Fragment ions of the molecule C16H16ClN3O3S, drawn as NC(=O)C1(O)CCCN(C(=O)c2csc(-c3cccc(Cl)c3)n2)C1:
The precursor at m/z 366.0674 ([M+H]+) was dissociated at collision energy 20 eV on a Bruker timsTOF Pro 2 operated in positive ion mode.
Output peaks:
{"peakList": {"127.087": 15, "221.978": 18, "239.989": 3, "305.052": 3, "321.046": 65, "331.031": 7, "366.068": 100}}
